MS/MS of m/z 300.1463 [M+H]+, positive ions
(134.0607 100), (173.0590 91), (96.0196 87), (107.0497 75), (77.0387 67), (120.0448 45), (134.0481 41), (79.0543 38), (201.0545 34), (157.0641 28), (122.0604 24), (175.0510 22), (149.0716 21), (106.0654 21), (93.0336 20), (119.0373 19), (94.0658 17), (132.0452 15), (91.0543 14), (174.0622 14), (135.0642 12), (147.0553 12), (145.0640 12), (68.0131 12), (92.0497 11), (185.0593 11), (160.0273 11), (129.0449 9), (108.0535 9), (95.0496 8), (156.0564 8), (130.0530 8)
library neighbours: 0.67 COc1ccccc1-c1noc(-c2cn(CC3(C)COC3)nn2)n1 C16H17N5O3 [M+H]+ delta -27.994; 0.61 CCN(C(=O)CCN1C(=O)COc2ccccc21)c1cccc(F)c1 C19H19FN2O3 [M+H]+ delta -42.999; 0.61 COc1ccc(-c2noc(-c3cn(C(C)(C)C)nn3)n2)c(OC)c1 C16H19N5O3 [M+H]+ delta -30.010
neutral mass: 299.1382
formula: C15H17N5O2
precursor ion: C15H18N5O2+
groups: methoxy, benzene ring
smiles: COc1ccccc1-c1noc(-c2cn(C(C)(C)C)nn2)n1
instrument: Bruker timsTOF Pro 2
collision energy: 40 eV
ccs: 170.9
